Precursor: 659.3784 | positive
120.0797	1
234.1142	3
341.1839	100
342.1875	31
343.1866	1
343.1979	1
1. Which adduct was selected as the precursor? [2M+Na]+
2. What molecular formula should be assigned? C18H26N2O3
3. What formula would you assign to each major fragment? 341.1839 C18H26N2NaO3+
4. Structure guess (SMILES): COC(C)C(=O)N(CC(=O)N1CCCCC1)c1cccc(C)c1
5. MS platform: Bruker timsTOF Pro 2
6. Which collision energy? 20/40/60 eV combined
7. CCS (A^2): 258.3
